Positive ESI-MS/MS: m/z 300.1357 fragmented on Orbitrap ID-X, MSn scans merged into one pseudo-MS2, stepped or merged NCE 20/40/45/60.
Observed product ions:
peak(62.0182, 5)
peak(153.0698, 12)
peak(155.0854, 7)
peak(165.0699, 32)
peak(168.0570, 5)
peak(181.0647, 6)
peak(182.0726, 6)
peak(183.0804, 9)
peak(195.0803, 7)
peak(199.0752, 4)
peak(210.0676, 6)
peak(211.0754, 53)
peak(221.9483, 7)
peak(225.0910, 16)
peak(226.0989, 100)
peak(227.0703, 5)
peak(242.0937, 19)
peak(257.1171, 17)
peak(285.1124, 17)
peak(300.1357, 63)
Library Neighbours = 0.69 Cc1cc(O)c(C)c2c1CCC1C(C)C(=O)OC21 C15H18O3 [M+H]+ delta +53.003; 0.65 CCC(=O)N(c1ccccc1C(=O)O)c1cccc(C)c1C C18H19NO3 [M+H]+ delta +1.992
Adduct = [M]+
Formula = C18H20O4
Precursor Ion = C18H20O4+
Neutral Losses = CH3 (a methyl radical) to 285.1124
Smiles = c1c2c(cc(OC)c1OC)-c1cc(OC)c(OC)cc1CC2
Name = 2,3,6,7-tetramethoxy-9,10-dihydrophenanthrene
